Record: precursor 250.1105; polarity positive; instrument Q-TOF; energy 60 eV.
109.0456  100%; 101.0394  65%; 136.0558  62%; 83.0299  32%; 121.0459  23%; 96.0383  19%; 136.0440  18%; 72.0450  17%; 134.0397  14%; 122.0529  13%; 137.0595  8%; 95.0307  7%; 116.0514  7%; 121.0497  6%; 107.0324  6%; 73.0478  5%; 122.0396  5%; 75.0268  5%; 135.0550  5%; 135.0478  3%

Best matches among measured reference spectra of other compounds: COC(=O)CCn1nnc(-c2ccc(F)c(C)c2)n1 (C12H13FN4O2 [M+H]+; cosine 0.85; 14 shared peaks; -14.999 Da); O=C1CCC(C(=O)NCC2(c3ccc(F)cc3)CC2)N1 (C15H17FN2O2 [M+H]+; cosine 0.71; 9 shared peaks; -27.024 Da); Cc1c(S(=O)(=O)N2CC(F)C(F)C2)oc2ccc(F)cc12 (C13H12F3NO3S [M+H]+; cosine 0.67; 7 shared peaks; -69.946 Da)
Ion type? [M+H]+
So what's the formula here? C11H12FN5O
Fragment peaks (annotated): 109.0456 C7H6F+; 96.0383 C6H5F+; 95.0307 C6H4F+; 72.0450 C3H6NO+
Tentative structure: Cc1cc(-c2nnn(CCC(N)=O)n2)ccc1F
